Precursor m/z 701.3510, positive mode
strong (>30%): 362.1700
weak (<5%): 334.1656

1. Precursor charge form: [2M+Na]+
2. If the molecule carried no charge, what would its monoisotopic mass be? 339.1808
3. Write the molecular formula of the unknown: C17H21N7O
4. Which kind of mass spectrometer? Bruker timsTOF Pro 2
5. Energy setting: 20 eV
6. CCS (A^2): 268.6
